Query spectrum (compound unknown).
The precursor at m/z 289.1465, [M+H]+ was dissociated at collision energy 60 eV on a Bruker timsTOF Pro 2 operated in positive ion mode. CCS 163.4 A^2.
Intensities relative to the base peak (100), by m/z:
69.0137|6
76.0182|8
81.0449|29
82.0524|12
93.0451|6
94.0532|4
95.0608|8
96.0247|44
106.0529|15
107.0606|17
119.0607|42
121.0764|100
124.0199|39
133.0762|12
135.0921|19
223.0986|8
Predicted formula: C15H17FN4O. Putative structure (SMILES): N(C)(CC1CCn2ccnc2C1)C(=O)c1ccncc1F.
